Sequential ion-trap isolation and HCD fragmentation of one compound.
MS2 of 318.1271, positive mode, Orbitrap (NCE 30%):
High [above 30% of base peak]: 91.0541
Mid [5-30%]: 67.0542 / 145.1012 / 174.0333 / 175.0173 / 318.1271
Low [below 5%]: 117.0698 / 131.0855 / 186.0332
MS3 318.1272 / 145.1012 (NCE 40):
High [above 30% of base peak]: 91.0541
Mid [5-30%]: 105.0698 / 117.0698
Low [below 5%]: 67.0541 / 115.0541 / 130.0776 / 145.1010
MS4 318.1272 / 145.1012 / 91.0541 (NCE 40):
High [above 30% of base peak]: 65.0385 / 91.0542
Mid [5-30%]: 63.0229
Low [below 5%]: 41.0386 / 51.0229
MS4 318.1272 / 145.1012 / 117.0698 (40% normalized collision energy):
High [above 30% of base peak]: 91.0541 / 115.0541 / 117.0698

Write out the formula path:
C16H20N3O2S+, minus C5H7N3O2S gives C11H13+, minus C4H6 gives C7H7+
C16H20N3O2S+, minus C5H7N3O2S gives C11H13+, minus C2H4 gives C9H9+
- What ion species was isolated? [M+H]+
- Based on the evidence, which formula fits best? C16H19N3O2S
- Compound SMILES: NS(=O)(=O)c1cccnc1NCC1(c2ccccc2)CCC1
